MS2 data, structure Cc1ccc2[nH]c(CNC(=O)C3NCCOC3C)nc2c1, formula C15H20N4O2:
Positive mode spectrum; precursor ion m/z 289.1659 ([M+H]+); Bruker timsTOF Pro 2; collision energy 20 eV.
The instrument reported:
289.1660;100 | 162.1029;75 | 145.0767;23 | 100.0765;14 | 160.0874;5
